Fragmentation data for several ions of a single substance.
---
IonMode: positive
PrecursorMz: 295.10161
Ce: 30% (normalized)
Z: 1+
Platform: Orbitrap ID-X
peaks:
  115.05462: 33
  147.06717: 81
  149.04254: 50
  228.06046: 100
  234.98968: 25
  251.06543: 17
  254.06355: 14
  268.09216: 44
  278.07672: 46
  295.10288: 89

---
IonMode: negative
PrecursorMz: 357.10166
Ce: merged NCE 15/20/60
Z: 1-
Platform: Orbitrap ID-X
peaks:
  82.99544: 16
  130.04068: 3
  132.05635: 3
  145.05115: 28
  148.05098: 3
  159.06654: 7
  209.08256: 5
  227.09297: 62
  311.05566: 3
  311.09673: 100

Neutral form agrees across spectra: 312.1049 from 295.10161 as [M+H-H2O]+, 312.1035 from 357.10166 as [M+HCOO]-.
Formula	C16H16N4OS
Fragments	from the [M+H-H2O]+ precursor, 278.07672 C16H12N3S+, 254.06355 C13H10N4S+, 149.04254 C9H9S+, 147.06717 C7H7N4+
Smiles	OC(CNc1ncnc2ncccc12)(c1cccs1)C1CC1
